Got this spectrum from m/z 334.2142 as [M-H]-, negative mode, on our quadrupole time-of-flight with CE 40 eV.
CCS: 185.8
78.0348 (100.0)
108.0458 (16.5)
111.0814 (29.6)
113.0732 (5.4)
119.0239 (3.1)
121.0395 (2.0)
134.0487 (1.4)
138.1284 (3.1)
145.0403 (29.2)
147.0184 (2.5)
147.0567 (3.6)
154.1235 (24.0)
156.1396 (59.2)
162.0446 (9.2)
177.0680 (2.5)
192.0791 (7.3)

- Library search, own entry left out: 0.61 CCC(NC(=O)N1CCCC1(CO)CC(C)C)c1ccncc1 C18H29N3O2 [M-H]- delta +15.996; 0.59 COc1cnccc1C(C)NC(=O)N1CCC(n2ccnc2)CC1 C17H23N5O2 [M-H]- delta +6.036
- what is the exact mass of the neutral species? 335.2209
- Formula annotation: C18H29N3O3
- SMILES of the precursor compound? COc1cnccc1C(C)NC(=O)N(C)CC1(O)CCCCCC1
